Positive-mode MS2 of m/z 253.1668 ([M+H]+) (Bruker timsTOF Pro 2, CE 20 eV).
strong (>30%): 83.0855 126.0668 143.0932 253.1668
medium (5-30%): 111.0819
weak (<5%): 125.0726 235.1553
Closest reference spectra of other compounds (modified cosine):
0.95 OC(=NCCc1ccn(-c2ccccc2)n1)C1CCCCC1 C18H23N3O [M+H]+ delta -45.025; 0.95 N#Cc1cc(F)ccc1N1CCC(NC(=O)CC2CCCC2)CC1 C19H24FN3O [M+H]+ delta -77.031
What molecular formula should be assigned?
C12H20N4O2
Give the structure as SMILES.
C1(C(=O)NCCCc2n[nH]c(=O)[nH]2)CCCCC1
